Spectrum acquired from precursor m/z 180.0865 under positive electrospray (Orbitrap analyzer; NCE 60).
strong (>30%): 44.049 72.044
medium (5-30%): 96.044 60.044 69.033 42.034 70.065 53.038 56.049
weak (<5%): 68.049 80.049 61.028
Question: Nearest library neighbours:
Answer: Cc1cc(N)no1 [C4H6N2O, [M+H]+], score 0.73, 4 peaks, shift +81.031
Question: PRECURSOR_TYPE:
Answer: [M+H]+
Question: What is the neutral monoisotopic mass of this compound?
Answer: 179.0794
Question: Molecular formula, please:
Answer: C6H13NO5
Question: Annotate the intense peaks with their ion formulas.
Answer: 96.044 C5H6NO+, 72.044 C3H6NO+, 44.049 C2H6N+
Question: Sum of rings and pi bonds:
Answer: 1
Question: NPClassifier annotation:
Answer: Carbohydrates > Aminosugars and aminoglycosides
Question: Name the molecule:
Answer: D-Galactosamine
Question: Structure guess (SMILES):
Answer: NC1C(O)OC(CO)C(O)C1O
